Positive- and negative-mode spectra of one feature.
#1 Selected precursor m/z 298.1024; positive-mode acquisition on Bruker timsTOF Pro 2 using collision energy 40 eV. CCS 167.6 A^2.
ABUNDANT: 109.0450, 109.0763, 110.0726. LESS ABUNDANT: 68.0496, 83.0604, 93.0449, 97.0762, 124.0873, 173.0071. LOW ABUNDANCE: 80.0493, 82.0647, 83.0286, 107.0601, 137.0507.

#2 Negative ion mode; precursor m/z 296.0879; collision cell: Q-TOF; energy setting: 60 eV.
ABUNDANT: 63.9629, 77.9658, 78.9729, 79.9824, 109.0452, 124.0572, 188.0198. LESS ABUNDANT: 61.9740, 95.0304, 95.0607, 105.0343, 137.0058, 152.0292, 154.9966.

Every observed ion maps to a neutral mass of 297.0951 from 298.1024 as [M+H]+; 297.0952 from 296.0879 as [M-H]-.
formula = C13H16FN3O2S
fragments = from the [M-H]- precursor, 109.0452 C7H6F-; 79.9824 H2NO2S-; 78.9729 HNO2S-; 77.9658 NO2S-; 63.9629 O2S-
name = N-[(1,3-dimethyl-1H-pyrazol-4-yl)methyl]-4-fluoro-2-methylbenzene-1-sulfonamide
smiles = Cc1cc(F)ccc1S(=O)(=O)NCc1cn(C)nc1C
